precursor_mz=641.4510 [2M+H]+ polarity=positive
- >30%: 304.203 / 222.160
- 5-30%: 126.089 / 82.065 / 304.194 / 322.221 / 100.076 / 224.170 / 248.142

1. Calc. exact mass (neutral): 320.2212
2. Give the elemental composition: C17H28N4O2
3. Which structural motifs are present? amide; primary amine; piperidine
4. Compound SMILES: CC(C)(CN)C(=O)N1CCC(Cc2nc(C3CCC3)no2)CC1
5. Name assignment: 3-amino-1-{4-[(3-cyclobutyl-1,2,4-oxadiazol-5-yl)methyl]piperidin-1-yl}-2,2-dimethylpropan-1-one
6. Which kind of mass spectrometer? Bruker timsTOF Pro 2
7. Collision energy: 60 eV
8. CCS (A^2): 256.8
